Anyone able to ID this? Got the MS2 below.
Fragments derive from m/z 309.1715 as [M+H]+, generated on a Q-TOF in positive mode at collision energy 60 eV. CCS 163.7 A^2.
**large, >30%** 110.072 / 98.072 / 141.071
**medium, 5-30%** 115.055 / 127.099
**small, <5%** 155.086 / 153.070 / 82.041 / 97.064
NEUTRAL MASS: 308.1637
PRECURSOR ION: C18H21N4O+
FRAGMENTS: 155.086 C12H11+; 141.071 C11H9+; 127.099 C5H11N4+; 110.072 C5H8N3+; 98.072 C4H8N3+
FORMULA: C18H20N4O
RDBE: 11
GROUPS: amide; benzene ring
SMILES: C(CNC(=O)CCc1ccc2ccccc2c1)c1nncn1C
NAME: N-[2-(4-methyl-4H-1,2,4-triazol-3-yl)ethyl]-3-(naphthalen-2-yl)propanamide
